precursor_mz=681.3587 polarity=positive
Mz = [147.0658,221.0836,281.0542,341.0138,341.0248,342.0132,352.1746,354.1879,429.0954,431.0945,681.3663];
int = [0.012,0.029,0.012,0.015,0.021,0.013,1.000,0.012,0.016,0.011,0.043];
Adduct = [2M+Na]+
Formula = C17H23N5O2
Fragments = 352.1746 C17H23N5NaO2+
Instrument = Bruker timsTOF Pro 2
Collision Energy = 20/40/60 eV combined
Ccs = 240.1
